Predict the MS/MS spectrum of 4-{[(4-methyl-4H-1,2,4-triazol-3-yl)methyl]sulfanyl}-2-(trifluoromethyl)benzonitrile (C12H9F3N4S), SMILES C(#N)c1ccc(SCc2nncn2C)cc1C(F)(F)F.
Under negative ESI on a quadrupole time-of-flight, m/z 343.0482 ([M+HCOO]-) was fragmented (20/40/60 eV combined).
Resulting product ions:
170.021, 0.05 C8H3F3N-
193.989, 0.07 C9H2F2NS-
201.994, 0.09 C8H3F3NS-
209.033, 0.05
213.994, 0.07 C9H3F3NS-
239.996, 0.08
282.020, 0.24
297.043, 1.00 C12H8F3N4S-
298.042, 0.03
